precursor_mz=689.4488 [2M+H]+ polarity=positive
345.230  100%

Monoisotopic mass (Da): 344.2212. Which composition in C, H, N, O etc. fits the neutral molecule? C19H28N4O2. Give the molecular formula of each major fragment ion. 345.230 C19H29N4O2+. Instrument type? Bruker timsTOF Pro 2. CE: 20 eV. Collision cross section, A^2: 262.0.
